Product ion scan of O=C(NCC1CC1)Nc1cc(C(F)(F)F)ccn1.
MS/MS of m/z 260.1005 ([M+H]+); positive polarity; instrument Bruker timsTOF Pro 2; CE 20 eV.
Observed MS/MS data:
72.081 (8, C4H10N+), 163.048 (100, C6H6F3N2+), 189.027 (44, C7H4F3N2O+), 206.054 (36, C7H7F3N3O+), 217.095 (4), 218.054 (4, C8H7F3N3O+), 260.100 (28, C11H13F3N3O+)
